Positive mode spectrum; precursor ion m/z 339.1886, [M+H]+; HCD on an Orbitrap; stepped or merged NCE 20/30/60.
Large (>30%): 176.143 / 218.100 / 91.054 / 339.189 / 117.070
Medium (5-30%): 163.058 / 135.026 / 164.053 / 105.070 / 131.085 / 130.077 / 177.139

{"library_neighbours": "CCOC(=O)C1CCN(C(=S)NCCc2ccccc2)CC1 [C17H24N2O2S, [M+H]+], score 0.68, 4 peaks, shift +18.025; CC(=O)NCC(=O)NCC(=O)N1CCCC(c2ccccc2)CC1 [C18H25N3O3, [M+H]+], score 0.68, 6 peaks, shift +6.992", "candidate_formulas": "C20H28ClFO (+0.2 ppm), C21H26N2S (-1.0 ppm), C15H25F3N2O3 (-1.2 ppm); 16 CHNOPSFCl formulas within 5 ppm", "formula": "C21H26N2S", "fragments": "218.100 C13H16NS+; 176.143 C12H18N+; 135.026 C8H7S+; 117.070 C9H9+; 91.054 C7H7+", "diagnostic_ions": "91.054 = benzyl/tropylium", "smiles": "c1ccccc1CC1CCN(C(=S)Nc2cc(C)cc(C)c2)CC1", "name": "4-benzyl-N-(3,5-dimethylphenyl)piperidine-1-carbothioamide"}
